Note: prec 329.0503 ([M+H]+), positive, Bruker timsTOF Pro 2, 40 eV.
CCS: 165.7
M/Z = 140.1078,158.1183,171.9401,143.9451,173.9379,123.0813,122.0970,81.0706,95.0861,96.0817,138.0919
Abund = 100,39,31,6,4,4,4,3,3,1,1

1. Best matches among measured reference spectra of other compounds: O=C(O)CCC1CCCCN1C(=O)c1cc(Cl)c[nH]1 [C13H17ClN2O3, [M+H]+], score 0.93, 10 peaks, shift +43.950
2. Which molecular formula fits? C13H17BrN2O3
3. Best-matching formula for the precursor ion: C13H18BrN2O3+
4. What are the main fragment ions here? 171.9401 C5H3BrNO+, 158.1183 C8H16NO2+, 143.9451 C4H3BrN+, 140.1078 C8H14NO+, 123.0813 C8H11O+
5. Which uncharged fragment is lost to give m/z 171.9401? C8H15NO2
6. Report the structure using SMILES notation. O=C(O)CCC1CCCCN1C(=O)c1cc(Br)c[nH]1
